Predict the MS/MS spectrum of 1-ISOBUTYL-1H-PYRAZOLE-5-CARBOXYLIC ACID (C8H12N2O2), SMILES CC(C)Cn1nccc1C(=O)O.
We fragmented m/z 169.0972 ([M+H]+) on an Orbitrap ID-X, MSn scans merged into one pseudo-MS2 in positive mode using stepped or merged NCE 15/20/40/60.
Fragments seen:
40.0182 ... 14%
41.0385 ... 4%
57.0696 ... 19%
67.0177 ... 3%
95.0238 ... 100%
113.0343 ... 47%
169.0971 ... 22%
